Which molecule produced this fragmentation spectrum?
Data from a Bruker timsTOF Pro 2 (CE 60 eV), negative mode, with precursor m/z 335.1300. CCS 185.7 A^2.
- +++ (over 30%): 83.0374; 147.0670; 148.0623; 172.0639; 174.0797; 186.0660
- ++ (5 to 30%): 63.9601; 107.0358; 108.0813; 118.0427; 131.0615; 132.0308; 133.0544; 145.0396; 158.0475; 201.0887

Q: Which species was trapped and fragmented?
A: [M-H]-
Q: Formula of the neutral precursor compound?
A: C14H20N6O2S
Q: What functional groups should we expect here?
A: aniline nitrogen, sulfonamide, pyrimidine
Q: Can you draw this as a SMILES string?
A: Cc1cc(N2CC(S(=O)(=O)NC3CCCC3)C2)n2ncnc2n1
